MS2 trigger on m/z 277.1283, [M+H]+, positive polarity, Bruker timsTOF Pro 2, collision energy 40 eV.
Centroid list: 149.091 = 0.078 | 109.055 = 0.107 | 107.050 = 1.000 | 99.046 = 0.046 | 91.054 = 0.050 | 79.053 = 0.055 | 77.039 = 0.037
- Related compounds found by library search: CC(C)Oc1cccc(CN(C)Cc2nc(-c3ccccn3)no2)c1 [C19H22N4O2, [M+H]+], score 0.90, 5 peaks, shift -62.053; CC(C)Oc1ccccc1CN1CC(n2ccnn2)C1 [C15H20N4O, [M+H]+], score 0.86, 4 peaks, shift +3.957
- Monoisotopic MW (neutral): 276.1222
- Formula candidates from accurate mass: C13H16N4O3 (-4.4 ppm), C13H21FO3S (+5.4 ppm), C9H20N6S2 (+7.0 ppm); 18 CHNOPSFCl formulas within 10 ppm
- MolecularFormula: C13H16N4O3
- Identify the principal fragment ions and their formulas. 107.050 C7H7O+; 91.054 C7H7+; 79.053 C6H7+
- Diagnostic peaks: 91.054 = benzyl/tropylium; 77.039 = phenyl
- Notes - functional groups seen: amide; benzene ring
- Which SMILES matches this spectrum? CC(C)Oc1ccccc1CNC(=O)c1nc(=O)[nH][nH]1
